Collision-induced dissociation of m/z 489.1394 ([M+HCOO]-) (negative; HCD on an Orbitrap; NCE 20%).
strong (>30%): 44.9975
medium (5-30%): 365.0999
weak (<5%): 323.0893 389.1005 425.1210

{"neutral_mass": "444.1407", "formula": "C24H25FO5S", "class": "Organooxygen compounds / Carbohydrates and carbohydrate conjugates", "smiles": "Cc1ccc(C2OC(CO)C(O)C(O)C2O)cc1Cc1ccc(-c2ccc(F)cc2)s1"}
